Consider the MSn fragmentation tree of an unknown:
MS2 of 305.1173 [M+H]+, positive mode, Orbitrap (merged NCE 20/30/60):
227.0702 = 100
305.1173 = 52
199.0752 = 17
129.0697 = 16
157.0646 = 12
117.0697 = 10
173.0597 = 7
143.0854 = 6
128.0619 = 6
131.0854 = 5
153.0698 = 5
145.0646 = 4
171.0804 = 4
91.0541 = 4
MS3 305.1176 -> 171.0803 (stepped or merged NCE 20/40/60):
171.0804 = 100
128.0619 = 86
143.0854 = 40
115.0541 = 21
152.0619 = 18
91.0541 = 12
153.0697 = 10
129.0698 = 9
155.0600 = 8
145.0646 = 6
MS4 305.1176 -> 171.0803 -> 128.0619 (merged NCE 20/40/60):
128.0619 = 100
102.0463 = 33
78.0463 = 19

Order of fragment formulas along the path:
C20H17O3+ -(C8H6O2)-> C12H11O+ -(C2H3O)-> C10H8+
Assigned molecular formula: C20H16O3. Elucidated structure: O=c1oc2c(c(O)c1Cc1ccccc1)-c1ccccc1CC2. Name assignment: 2-benzyl-1-hydroxy-5,6-dihydro-3H-benzo[f]chromen-3-one.
